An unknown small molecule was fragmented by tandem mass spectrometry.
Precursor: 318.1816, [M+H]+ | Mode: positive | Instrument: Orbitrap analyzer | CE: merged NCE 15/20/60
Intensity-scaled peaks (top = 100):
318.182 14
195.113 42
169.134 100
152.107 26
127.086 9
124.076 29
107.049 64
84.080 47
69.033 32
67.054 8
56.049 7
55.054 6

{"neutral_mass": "317.1739", "precursor_ion": "C17H24N3O3+", "fragments": "195.113 C10H15N2O2+, 169.134 C9H17N2O+, 107.049 C7H7O+, 84.080 C5H10N+, 69.033 C4H5O+", "diagnostic_ions": "84.080 = tetrahydropyridinium (piperidine type)", "formula": "C17H23N3O3", "rdbe": "8", "groups": "amide, phenol, urea, benzene ring, piperidine", "smiles": "O=C(NCc1cccc(O)c1)NC1CCN(C(=O)C2CC2)CC1"}
